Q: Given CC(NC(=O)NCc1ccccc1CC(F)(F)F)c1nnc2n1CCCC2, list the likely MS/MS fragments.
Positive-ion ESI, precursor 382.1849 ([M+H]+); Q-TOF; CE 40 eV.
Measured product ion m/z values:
193.1090:100% = C9H13N4O+
124.0878:64%
150.1032:44%
382.1861:16% = C18H23F3N5O+
167.1295:5% = C8H15N4+
Collision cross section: 182.7
